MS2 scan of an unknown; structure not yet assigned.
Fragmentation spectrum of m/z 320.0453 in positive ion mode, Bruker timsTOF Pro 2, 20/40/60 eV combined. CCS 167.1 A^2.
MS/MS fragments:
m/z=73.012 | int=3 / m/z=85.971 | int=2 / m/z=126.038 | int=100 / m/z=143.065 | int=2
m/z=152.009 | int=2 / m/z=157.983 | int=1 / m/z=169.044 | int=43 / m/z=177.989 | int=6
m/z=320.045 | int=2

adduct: [M+H]+
neutral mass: 319.0373
precursor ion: C10H12F2N5OS2+
fragments: 177.989 C4H2F2N3OS+, 169.044 C7H9N2OS+
formula: C10H11F2N5OS2
smiles: Cc1csc(C(C)NC(=O)Nc2nnc(C(F)F)s2)n1
